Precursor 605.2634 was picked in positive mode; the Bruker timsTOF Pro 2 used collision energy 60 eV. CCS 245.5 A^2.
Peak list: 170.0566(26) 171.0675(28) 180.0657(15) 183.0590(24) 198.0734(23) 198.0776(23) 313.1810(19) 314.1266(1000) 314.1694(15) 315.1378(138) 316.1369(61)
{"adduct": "[2M+Na]+", "formula": "C18H17N3O", "precursor_ion": "C36H34N6NaO2+", "smiles": "N#Cc1ccccc1CNc1ccccc1C(=O)NC1CC1"}
